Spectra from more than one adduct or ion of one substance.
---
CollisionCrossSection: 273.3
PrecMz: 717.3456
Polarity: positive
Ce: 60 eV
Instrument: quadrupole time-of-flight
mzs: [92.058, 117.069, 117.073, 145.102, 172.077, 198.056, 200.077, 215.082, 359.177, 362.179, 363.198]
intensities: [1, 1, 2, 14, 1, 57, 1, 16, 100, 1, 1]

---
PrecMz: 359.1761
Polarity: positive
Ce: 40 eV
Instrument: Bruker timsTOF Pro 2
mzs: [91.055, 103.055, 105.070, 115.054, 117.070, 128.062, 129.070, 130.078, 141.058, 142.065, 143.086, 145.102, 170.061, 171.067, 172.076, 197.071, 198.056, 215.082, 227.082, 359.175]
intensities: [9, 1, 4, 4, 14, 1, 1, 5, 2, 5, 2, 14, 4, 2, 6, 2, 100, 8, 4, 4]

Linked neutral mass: 358.1692 from 717.3456 as [2M+H]+, 358.1688 from 359.1761 as [M+H]+
1. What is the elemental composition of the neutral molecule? C23H22N2O2
2. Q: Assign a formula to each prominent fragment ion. from the [M+H]+ precursor, 215.082 C12H11N2O2+, 198.056 C12H8NO2+, 145.102 C11H13+, 117.070 C9H9+, 91.055 C7H7+
3. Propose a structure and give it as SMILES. c1ccc(Oc2ccc(C(=O)N3CC(C)(Cc4ccccc4)C3)cc2)cn1
4. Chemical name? 3-[4-(3-benzyl-3-methylazetidine-1-carbonyl)phenoxy]pyridine
